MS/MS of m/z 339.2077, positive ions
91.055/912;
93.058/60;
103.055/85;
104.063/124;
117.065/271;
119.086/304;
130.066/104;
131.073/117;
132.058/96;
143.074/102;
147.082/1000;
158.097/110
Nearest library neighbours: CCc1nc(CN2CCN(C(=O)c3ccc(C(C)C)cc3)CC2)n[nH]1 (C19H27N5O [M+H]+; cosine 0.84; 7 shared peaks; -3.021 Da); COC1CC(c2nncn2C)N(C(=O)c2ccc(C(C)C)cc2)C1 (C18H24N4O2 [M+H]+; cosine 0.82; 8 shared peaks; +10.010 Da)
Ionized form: [M+H]+
Exact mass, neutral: 338.1994
What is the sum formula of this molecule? C21H26N2O2
2D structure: CC(C)c1ccc(C(=O)N2CCC(O)(Cc3ccccn3)CC2)cc1
Instrument: Bruker timsTOF Pro 2
Collision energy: 60 eV
CCS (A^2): 185.3
